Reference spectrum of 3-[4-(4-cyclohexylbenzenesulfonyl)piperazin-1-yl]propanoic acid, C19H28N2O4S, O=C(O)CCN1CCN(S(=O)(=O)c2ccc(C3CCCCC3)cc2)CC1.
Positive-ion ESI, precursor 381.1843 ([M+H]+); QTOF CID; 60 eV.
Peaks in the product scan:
116.0714,100[C5H10NO2+] 99.0923,46[C5H11N2+] 97.0766,41[C5H9N2+] 74.0604,32[C3H8NO+] 91.0548,25[C7H7+] 70.0656,17[C4H8N+] 159.1175,9[C12H15+] 115.0634,9[C5H9NO2+] 84.0685,7[C4H8N2+] 83.0607,6[C4H7N2+] 321.1634,6[C17H25N2O2S+] 105.0706,5[C8H9+] 98.0600,4[C5H8NO+] 82.0527,4[C4H6N2+] 68.0499,3[C4H6N+] 131.0862,3[C10H11+]
Ion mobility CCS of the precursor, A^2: 201.9
